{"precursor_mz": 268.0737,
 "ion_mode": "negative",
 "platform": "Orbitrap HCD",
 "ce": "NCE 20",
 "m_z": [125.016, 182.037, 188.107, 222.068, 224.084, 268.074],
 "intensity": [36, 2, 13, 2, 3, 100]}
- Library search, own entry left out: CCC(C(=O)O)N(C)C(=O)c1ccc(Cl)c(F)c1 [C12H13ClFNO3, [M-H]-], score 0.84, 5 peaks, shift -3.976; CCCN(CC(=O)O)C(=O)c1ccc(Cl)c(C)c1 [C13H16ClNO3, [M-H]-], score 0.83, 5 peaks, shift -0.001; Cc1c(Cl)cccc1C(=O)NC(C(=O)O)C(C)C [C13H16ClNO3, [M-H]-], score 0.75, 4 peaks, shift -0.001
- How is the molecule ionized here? [M-H]-
- Neutral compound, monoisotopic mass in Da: 269.0819
- Deduce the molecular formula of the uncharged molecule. C13H16ClNO3
- Total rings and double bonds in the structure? 6
- List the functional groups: carboxylic acid, amide, benzene ring, aryl chloride
- Can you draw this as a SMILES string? CCC(C(=O)O)N(C)C(=O)c1ccc(C)cc1Cl
- Can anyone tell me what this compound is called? 2-[1-(2-chloro-4-methylphenyl)-N-methylformamido]butanoic acid
